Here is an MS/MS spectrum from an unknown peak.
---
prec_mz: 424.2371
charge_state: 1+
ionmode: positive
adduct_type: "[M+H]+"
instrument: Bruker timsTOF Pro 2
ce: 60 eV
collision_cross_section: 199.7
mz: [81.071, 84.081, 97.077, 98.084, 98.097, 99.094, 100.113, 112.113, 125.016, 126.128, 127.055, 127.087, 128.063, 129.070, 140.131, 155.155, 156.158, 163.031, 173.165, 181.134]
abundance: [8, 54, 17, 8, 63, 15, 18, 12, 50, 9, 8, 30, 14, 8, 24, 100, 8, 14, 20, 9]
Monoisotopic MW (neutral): 423.2289. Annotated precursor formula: C22H35ClN3O3+. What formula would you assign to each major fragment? 155.155 C9H19N2+, 98.097 C6H12N+, 84.081 C5H10N+. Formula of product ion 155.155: C9H19N2+. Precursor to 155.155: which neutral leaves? C13H16ClNO3. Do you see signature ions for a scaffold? 125.016 = chlorobenzyl. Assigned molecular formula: C22H34ClN3O3. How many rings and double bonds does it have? 7. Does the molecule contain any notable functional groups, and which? alcohol; tertiary amine; urea; benzene ring; piperazine; aryl chloride. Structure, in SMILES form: CC1CN(C(=O)NCC2(c3cccc(Cl)c3)CCOCC2)CCN1CC(C)(C)O.
